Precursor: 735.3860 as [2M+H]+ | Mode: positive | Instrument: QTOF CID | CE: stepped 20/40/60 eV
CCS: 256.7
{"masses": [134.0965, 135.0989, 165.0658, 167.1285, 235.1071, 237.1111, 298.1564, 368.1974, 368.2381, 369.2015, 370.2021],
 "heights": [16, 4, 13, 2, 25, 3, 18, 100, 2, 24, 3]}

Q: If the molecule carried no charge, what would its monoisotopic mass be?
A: 367.1896
Q: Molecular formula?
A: C21H25N3O3
Q: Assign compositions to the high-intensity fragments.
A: 368.1974 C21H26N3O3+; 298.1564 C17H20N3O2+; 235.1071 C12H15N2O3+; 165.0658 C8H9N2O2+; 134.0965 C9H12N+
Q: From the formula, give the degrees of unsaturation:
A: 11
Q: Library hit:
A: 4-methyl-1-[2-(oxolan-3-yloxy)pyridine-4-carbonyl]-2-phenylpiperazine
Q: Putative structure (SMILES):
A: C1CN(C)CC(c2ccccc2)N1C(=O)c1ccnc(OC2CCOC2)c1
